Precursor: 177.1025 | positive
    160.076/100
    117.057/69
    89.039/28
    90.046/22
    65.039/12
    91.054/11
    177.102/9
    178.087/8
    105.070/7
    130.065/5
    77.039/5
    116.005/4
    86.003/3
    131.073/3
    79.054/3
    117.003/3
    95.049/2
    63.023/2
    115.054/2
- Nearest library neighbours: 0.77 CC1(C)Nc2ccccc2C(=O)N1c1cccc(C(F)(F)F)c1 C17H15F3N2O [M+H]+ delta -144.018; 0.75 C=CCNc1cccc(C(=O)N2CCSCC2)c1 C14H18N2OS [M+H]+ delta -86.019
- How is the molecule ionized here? [M+H]+
- What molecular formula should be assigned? C10H12N2O
- What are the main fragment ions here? 160.076 C10H10NO+; 131.073 C9H9N+; 130.065 C9H8N+; 117.057 C8H7N+; 89.039 C7H5+; 77.039 C6H5+
- What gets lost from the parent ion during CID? H3N (ammonia) to 160.076
- Molecular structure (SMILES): c12ccccc1NC(C)(C)NC2=O
- Instrument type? Orbitrap ID-X, MSn scans merged into one pseudo-MS2
- Which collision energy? NCE 15/20/40/60 merged
